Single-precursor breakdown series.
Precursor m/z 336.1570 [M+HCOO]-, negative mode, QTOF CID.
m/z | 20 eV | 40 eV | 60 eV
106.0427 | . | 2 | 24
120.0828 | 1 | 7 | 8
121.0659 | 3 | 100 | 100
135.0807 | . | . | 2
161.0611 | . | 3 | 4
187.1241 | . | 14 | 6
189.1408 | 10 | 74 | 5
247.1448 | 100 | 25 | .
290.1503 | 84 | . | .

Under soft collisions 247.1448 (C14H19N2O2-) leads; under hard collisions 121.0659 (C8H9O-) leads.
MolecularFormula:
C15H21N3O3
Connectivity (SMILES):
CCc1ccc(OCC(=O)NC2CCN(C(N)=O)C2)cc1
